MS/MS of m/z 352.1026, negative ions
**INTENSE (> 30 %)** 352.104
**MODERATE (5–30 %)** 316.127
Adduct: [M-H]-
Neutral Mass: 353.1100
Candidate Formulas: C15H14F3N5O2 (-0.2 ppm), C9H22ClF2N5O3S (-0.3 ppm), C14H21F2NO5S (-2.8 ppm), C11H16N9O3P (-4.2 ppm); 42 CHNOPSFCl formulas within 5 ppm
Formula: C15H14F3N5O2
Instrument: Orbitrap ID-X
Collision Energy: NCE 20
